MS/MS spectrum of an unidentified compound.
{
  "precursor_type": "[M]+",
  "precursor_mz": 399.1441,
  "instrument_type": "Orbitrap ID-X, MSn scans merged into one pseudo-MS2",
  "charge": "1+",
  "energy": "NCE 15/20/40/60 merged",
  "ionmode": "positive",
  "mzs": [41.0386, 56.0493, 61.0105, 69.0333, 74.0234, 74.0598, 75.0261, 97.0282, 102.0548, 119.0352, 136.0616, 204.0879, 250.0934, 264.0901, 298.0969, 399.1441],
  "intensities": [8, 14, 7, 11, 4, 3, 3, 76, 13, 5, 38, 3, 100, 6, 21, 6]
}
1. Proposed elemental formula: C15H23N6O5S+
2. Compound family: 5-deoxyribonucleosides / 5-deoxy-5-thionucleosides
3. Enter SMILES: C[S+](CCC(N)C(=O)O)CC1OC(n2cnc3c(N)ncnc32)C(O)C1O
4. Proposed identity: S-adenosyl-L-methionine
5. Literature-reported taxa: Homo sapiens, Arabidopsis thaliana
